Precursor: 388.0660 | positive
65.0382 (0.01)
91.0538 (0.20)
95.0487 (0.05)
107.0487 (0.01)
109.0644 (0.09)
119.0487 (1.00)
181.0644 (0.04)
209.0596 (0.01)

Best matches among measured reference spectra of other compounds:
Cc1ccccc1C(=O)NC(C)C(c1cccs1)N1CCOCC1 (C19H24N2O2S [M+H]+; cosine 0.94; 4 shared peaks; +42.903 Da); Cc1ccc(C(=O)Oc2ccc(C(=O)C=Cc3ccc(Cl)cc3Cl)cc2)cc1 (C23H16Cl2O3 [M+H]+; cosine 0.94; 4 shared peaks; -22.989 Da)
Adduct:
[M+H]+
Candidate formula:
C19H17NO4S2
m/z 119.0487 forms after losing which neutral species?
C11H11NO3S2
Tentative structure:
COc1ccc(N(C(=O)c2ccccc2C)S(=O)(=O)c2cccs2)cc1
Instrument:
Orbitrap ID-X
CE:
60% (normalized)
